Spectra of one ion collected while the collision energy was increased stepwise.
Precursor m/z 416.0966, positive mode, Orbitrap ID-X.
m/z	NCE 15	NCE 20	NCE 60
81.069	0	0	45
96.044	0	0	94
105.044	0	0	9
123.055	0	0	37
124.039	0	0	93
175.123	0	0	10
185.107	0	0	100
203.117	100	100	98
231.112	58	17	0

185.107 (C12H13N2+) becomes the base peak at high energy, while 203.117 (C12H15N2O+) holds that role at low energy.
- Adduct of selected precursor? [M+H]+
- Which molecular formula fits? C20H22BrN3O2
- Structure, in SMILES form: Cc1ccc(NC(=O)C2(NC(=O)c3ccccn3)CCCCC2)cc1Br
